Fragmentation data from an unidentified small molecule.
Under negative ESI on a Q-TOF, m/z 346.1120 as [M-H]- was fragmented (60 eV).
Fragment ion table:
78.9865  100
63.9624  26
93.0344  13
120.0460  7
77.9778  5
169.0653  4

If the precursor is [M-H]-, then M = 346.1120 + 1.0073 = 347.1193 Da.
formula_candidates=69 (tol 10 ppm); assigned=C18H21NO4S; error=+0.4 ppm; rdbe=9
Interpretation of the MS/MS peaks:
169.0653 C12H9O-, loss of C6H11NO3S
120.0460 C7H6NO-, loss of C11H14O3S
93.0344 C6H5O-, loss of C12H15NO3S
78.9865 CH3O2S-, loss of C17H17NO2
77.9778 CH2O2S-, loss of C17H18NO2
63.9624 O2S-, loss of C18H20NO2
Which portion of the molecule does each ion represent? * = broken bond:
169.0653 *c1ccc(Oc2ccccc2)cc1
120.0460 *NCc1ccc(O*)cc1
93.0344 *Oc1ccccc1
78.9865 *CS(*)(=O)=O
Best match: CC(C)S(=O)(=O)CC(=O)NCc1ccc(Oc2ccccc2)cc1 [C18H21NO4S]
